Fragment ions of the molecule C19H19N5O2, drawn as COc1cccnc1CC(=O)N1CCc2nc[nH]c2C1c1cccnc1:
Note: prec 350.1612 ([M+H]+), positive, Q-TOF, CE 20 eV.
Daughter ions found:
mz,intensity,formula
122.061,74,C7H8NO+
150.056,197,C8H8NO2+
167.082,999,C8H11N2O2+
172.087,30,C10H10N3+
179.082,21,C9H11N2O2+
184.087,469,C11H10N3+
201.114,651,C11H13N4+
350.162,247,C19H20N5O2+
Collision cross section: 184.6
